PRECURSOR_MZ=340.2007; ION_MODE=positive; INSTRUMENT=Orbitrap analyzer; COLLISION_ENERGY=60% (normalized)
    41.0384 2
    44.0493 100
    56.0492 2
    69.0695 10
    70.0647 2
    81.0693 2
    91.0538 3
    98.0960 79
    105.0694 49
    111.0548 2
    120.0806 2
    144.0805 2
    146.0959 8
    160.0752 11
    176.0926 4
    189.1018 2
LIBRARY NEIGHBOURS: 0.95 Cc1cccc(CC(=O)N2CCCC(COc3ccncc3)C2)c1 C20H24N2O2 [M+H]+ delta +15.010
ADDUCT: [M+H]+
FORMULA: C20H25N3O2
PRECURSOR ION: C20H26N3O2+
FRAGMENTS: 160.0752 C10H10NO+, 146.0959 C10H12N+, 105.0694 C8H9+, 98.0960 C6H12N+, 69.0695 C5H9+, 44.0493 C2H6N+
SMILES: Cc1ccc(CC(=O)N2CCCC(COc3ncc(C)cn3)C2)cc1
